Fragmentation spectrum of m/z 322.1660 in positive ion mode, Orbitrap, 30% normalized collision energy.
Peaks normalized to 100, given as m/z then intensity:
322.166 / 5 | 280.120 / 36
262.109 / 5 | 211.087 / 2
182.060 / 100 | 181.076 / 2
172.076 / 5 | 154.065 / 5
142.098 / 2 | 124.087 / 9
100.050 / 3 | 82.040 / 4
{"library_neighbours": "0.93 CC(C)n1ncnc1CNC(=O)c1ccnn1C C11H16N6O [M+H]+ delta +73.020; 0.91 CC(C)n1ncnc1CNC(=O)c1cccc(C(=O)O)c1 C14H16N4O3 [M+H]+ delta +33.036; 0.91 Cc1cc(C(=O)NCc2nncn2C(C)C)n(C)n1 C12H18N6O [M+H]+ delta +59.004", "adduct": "[M+H]+", "formula": "C18H19N5O", "groups": "amide, benzene ring, pyridine", "smiles": "CC(C)n1ncnc1CNC(=O)c1cncc(-c2ccccc2)c1", "name": "5-phenyl-N-{[1-(propan-2-yl)-1H-1,2,4-triazol-5-yl]methyl}pyridine-3-carboxamide"}
